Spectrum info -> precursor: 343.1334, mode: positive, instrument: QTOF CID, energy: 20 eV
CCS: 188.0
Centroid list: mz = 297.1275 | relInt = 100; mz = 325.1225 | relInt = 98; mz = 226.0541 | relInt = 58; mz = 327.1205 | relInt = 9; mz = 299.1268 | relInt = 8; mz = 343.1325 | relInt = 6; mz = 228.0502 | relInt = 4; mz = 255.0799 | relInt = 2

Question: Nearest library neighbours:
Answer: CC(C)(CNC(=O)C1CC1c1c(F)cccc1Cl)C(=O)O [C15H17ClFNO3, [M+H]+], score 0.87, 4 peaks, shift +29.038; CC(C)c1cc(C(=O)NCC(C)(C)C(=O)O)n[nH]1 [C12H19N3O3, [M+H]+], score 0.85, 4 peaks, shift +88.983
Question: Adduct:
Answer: [M+H]+
Question: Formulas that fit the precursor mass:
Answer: C21H20F2S (+2.2 ppm), C15H22N2O5S (+3.5 ppm), C15H19FN2O6 (+10.0 ppm); 73 CHNOPSFCl formulas within 10 ppm
Question: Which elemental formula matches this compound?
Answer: C15H22N2O5S
Question: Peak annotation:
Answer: 325.1225 C15H21N2O4S+; 297.1275 C14H21N2O3S+; 226.0541 C10H12NO3S+
Question: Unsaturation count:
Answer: 6
Question: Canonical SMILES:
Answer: O=S(=O)(NC(C)C)c1ccc(C(=O)NCC(C)(C)C(=O)O)cc1
